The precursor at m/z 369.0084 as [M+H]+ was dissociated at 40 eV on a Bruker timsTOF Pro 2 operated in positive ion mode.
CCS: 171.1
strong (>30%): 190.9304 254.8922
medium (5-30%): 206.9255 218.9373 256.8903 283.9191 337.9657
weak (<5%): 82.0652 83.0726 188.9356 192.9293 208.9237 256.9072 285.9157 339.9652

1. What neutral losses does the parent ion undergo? CH5N (methylamine) to 337.9657
2. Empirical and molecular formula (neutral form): C12H15BrF2N2O2S
3. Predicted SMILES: CNC1CCN(S(=O)(=O)c2cc(Br)c(F)cc2F)CC1
